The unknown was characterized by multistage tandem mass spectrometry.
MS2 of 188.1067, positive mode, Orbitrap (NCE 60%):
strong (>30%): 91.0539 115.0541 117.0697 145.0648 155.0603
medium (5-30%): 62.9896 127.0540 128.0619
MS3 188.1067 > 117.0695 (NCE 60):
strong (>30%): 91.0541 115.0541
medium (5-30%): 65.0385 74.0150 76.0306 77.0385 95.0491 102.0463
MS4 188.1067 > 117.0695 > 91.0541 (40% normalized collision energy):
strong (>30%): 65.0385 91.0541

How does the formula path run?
C12H14NO+ -(C3H5NO)-> C9H9+ -(C2H2)-> C7H7+
Question: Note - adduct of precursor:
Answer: [M+H-H2O]+
Question: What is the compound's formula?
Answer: C12H15NO2
Question: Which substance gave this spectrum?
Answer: 1-methyl-4-phenylpyrrolidine-3-carboxylic acid
Question: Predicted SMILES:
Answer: CN1CC(C(=O)O)C(c2ccccc2)C1
